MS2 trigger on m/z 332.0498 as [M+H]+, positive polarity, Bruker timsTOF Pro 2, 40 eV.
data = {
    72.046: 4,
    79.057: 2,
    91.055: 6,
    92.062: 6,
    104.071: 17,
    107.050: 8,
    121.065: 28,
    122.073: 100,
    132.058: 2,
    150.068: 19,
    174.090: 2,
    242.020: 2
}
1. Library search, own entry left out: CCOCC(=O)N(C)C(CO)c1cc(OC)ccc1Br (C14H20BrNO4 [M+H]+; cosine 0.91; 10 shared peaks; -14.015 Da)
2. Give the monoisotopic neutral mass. 331.0419
3. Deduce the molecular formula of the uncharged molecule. C13H18BrNO4
4. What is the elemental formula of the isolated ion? C13H19BrNO4+
5. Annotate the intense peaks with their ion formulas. 150.068 C9H10O2+, 122.073 C8H10O+, 121.065 C8H9O+, 107.050 C7H7O+, 104.071 C4H10NO2+, 91.055 C7H7+, 72.046 C3H6NO+
6. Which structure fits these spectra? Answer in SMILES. COCC(=O)N(C)C(CO)c1cc(OC)ccc1Br
